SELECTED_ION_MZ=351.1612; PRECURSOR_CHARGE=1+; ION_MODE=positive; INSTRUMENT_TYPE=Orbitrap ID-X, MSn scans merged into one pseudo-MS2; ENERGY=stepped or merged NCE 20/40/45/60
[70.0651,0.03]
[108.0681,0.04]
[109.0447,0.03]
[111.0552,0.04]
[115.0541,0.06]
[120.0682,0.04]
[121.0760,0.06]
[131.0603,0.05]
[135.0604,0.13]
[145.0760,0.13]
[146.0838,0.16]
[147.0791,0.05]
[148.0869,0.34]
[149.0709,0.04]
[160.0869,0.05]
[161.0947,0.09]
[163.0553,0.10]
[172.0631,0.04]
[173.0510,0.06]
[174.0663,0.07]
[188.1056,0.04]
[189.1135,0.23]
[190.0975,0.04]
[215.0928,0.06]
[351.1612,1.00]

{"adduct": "[M+H]+", "formula": "C20H19FN4O", "fragments": "189.1135 C10H13N4+; 163.0553 C10H8FO+; 145.0760 C9H9N2+; 135.0604 C9H8F+; 121.0760 C7H9N2+", "smiles": "Cc1cc(C)n(-c2ccc(NC(=O)C3CC3c3ccc(F)cc3)cn2)n1"}
